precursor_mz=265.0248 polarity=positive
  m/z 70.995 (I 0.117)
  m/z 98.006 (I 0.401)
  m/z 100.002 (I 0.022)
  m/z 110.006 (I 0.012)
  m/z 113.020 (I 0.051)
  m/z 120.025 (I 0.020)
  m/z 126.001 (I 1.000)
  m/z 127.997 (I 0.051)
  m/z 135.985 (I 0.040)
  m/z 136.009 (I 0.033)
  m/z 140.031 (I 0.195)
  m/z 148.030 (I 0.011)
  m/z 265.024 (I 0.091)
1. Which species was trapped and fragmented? [M+H]+
2. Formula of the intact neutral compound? C12H6F2N2OS
3. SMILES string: Fc1ccc(F)c(Oc2ncnc3ccsc23)c1
4. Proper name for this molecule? 4-(2,5-difluorophenoxy)thieno[3,2-d]pyrimidine
5. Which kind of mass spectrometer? Bruker timsTOF Pro 2
6. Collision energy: 40 eV
7. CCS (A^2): 154.1
